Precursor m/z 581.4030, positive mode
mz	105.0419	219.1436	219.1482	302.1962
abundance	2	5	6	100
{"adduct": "[2M+Na]+", "neutral_mass": "279.2059", "formula": "C14H25N5O", "fragments": "302.1962 C14H25N5NaO+", "name": "N-[1-(1-cyclopropyl-1H-1,2,3,4-tetrazol-5-yl)ethyl]-2-propylpentanamide", "smiles": "CCCC(CCC)C(=O)NC(C)c1nnnn1C1CC1", "instrument": "Bruker timsTOF Pro 2", "collision_energy": "stepped 20/40/60 eV", "ccs": "243.7"}
